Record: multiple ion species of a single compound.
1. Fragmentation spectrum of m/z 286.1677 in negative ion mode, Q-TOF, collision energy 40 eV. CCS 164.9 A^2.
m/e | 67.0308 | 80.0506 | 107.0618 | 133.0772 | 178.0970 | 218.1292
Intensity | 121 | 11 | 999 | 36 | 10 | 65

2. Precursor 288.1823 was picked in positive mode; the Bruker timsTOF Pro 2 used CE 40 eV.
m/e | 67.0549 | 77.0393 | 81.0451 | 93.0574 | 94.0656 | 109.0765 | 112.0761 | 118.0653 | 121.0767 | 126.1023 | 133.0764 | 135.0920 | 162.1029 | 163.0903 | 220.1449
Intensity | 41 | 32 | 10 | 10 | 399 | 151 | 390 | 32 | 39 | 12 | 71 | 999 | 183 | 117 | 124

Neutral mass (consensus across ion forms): 287.1750 from 286.1677 as [M-H]-, 287.1750 from 288.1823 as [M+H]+
{"formula": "C15H21N5O", "fragments": "from the [M+H]+ precursor, 162.1029 C9H12N3+; 135.0920 C8H11N2+; 112.0761 C6H10NO+; 109.0765 C6H9N2+; 94.0656 C6H8N+", "smiles": "Cc1nc2c([nH]1)CCC(C(=O)NC(C)Cn1cccn1)C2", "name": "2-methyl-N-[1-(1H-pyrazol-1-yl)propan-2-yl]-4,5,6,7-tetrahydro-1H-1,3-benzodiazole-5-carboxamide"}
